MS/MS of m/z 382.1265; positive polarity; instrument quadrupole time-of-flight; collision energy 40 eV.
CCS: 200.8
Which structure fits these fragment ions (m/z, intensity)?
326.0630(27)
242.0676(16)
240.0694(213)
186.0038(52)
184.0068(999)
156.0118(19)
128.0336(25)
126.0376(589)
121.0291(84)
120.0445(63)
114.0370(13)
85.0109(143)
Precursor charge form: [M+H]+
Monoisotopic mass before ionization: 381.1181
Give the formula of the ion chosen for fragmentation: C17H24N3O3S2+
Assigned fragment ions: 240.0694 C11H14NO3S+, 184.0068 C7H6NO3S+, 126.0376 C6H8NS+
Annotate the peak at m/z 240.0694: C11H14NO3S+
Q: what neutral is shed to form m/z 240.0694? C6H10N2S
Molecular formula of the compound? C17H23N3O3S2
Sum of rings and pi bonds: 8
Key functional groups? amide; sulfonamide; benzene ring; thiazole
Proposed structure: Cc1nc(CCNC(=O)c2ccc(S(=O)(=O)NC(C)(C)C)cc2)cs1
